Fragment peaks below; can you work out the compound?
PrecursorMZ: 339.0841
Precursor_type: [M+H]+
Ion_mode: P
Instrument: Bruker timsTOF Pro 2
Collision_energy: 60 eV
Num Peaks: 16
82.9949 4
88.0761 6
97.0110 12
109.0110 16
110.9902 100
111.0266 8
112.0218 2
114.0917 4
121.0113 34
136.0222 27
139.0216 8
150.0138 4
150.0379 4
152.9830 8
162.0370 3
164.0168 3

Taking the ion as [M+H]+, the neutral mass is 339.0841 - 1.0073 = 338.0768 Da.
How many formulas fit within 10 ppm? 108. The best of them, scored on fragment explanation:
C12H19FN2O4S2 -0.6 ppm, 98%
C10H13F3N6O2S -1.3 ppm, 96%
C15H18N2O3S2 +2.8 ppm, 99%
C11H17F2N4O2PS -2.9 ppm, 97%
Highest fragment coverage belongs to C15H18N2O3S2, which deviates by +2.8 ppm and has RDBE 8.
Formulas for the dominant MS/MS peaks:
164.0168 C8H6NOS+, loss of C7H13NO2S
139.0216 C7H7OS+, loss of C8H12N2O2S
136.0222 C7H6NS+, loss of C8H13NO3S
114.0917 C6H12NO+, loss of C9H7NO2S2
110.9902 C5H3OS+, loss of C10H16N2O2S
88.0761 C4H10NO+, loss of C11H9NO2S2
82.9949 C4H3S+, loss of C11H16N2O3S
Compound: CC(SCc1cc(-c2cccs2)on1)C(=O)N1CCOCC1; Formula: C15H18N2O3S2
